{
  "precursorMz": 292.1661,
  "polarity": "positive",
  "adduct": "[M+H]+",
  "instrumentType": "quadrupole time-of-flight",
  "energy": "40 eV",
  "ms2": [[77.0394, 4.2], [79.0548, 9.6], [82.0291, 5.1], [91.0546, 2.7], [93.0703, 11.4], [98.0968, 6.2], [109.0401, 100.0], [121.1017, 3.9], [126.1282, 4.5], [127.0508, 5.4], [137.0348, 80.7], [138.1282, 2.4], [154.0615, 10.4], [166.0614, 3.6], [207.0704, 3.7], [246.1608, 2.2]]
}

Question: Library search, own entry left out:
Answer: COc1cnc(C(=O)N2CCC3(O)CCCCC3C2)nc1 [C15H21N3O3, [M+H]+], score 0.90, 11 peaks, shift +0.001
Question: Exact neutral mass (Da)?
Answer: 291.1583
Question: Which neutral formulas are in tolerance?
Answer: C15H21N3O3 (+1.8 ppm), C9H22N7O2P (+5.4 ppm), C13H18FN7 (-6.7 ppm), C15H21F4N (-7.5 ppm), C15H24ClF2N (+7.9 ppm); 14 CHNOPSFCl formulas within 10 ppm
Question: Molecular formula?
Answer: C15H21N3O3
Question: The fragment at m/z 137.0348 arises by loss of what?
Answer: C9H17NO
Question: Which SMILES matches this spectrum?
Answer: COc1cnc(C(=O)N2CCC(O)C3CCCCC32)nc1
